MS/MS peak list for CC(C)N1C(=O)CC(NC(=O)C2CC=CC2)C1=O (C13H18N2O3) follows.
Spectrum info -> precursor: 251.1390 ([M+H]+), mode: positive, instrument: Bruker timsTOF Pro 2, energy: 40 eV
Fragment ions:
strong (>30%): 67.0559 [C5H7+] 95.0500 [C6H7O+] 97.0407 [C4H5N2O+] 98.0251 [C4H4NO2+] 115.0511 [C4H7N2O2+]
medium (5-30%): 65.0400 [C5H5+] 73.0424 80.0140 [C4H2NO+] 129.1036 [C6H13N2O+] 136.0877 152.0580 [C7H8N2O2+] 157.0978 [C7H13N2O2+] 163.0979
CCS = 158.5
